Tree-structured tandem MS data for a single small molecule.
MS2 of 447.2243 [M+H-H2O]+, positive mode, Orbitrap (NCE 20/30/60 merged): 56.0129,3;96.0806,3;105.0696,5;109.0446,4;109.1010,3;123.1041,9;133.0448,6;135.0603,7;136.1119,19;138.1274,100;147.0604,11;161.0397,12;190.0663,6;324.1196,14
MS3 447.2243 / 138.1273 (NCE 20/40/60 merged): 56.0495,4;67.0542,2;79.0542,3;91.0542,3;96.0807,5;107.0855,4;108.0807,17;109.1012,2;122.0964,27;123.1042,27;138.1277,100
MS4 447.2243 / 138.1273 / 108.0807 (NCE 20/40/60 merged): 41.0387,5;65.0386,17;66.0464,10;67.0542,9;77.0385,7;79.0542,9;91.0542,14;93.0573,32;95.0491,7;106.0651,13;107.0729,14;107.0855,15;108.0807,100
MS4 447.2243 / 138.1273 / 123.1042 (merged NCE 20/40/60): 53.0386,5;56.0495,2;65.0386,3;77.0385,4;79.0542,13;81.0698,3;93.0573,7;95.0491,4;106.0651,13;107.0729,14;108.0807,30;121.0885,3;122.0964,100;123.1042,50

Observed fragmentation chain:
C28H29F2N2O+, minus C19H13F2NO gives C9H16N+, minus C2H6 gives C7H10N+
C28H29F2N2O+, minus C19H13F2NO gives C9H16N+, minus CH3 gives C8H13N+
Question: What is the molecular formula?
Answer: C28H30F2N2O2
Question: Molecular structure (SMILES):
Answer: CC1(C)C=C(CN2CC(=Cc3ccc(F)cc3)C(=O)C(=Cc3ccc(F)cc3)C2)C(C)(C)N1O
